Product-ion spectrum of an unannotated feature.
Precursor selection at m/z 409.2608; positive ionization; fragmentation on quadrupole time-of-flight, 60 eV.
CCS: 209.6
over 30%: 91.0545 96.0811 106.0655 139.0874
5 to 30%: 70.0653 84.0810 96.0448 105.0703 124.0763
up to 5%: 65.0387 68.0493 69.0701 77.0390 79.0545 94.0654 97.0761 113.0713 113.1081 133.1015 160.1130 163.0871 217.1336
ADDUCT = [M+H]+
NEUTRAL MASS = 408.2525
DIAGNOSTIC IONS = 91.0545 = benzyl/tropylium; 84.0810 = tetrahydropyridinium (piperidine type); 77.0390 = phenyl
FORMULA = C24H32N4O2
SMILES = CC(C)C(NC(=O)NC1CCN(CC(=O)Nc2ccccc2)CC1)c1ccccc1
